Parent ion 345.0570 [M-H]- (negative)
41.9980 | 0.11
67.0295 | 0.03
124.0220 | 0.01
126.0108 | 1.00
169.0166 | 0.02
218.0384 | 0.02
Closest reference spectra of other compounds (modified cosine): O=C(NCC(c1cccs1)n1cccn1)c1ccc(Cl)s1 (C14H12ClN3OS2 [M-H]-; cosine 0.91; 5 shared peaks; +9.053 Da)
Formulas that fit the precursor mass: C18H16Cl2N2O (+0.9 ppm), C7H16F5N4O2PS (-2.6 ppm), C15H12FN4O3P (+3.4 ppm), C22H7FN4 (-3.5 ppm), C16H15ClN4OS (-3.6 ppm); 59 CHNOPSFCl formulas within 5 ppm
Which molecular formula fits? C16H15ClN4OS
Indicative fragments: 41.9980 = cyanate
Structure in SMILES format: c1ccc(NC(=O)NCC(c2ccsc2)n2cccn2)c(Cl)c1
Instrument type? Orbitrap ID-X
CE: 20% (normalized)
